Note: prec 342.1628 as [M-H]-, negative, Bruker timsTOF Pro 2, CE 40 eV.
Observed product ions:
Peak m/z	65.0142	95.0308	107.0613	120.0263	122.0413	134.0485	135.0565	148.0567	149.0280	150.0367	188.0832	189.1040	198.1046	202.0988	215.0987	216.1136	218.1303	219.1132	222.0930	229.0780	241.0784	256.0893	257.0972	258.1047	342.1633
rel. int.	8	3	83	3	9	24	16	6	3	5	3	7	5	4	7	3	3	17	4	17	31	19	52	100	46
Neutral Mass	343.1696
Formula	C19H22FN3O2
Name	5-cyclopropyl-N-[(4-fluorophenyl)methyl]-N-(oxan-4-yl)-1H-pyrazole-3-carboxamide
Smiles	O=C(c1cc(C2CC2)[nH]n1)N(Cc1ccc(F)cc1)C1CCOCC1
